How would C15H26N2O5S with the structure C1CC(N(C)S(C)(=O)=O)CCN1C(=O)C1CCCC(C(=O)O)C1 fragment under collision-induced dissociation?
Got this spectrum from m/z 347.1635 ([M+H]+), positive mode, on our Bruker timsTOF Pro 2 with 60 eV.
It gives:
	70.0653		3 (C4H8N+)
	77.0396		9 (C6H5+)
	79.0552		29 (C6H7+)
	81.0703		100 (C6H9+)
	82.0656		4 (C5H8N+)
	84.0815		31 (C5H10N+)
	113.0714		13
	148.0425		8 (C5H10NO2S+)
	191.0488		9
